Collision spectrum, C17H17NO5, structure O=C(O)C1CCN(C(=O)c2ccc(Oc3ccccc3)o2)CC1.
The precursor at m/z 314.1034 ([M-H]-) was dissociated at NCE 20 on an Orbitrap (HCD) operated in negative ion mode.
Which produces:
314.1027   100
65.0027   15
176.0710   10
270.1128   3
93.0341   2
